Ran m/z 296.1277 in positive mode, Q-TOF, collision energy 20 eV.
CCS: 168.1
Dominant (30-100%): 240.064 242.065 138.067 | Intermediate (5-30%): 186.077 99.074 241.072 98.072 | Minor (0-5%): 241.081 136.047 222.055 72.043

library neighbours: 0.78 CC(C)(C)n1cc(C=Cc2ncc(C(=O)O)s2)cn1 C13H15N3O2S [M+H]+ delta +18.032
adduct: [M+H]+
candidate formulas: C10H18F5NO3 (-0.9 ppm), C13H18ClN5O (+1.5 ppm), C11H17N7OS (-3.7 ppm); 31 CHNOPSFCl formulas within 10 ppm
formula: C13H18ClN5O
fragments: 240.064 C9H11ClN5O+; 222.055 C9H9ClN5+; 186.077 C9H8N5+; 98.072 C4H8N3+
smiles: Cc1cc(NC(=O)Cn2cc(Cl)cn2)n(C(C)(C)C)n1
name: N-(1-tert-butyl-3-methyl-1H-pyrazol-5-yl)-2-(4-chloro-1H-pyrazol-1-yl)acetamide
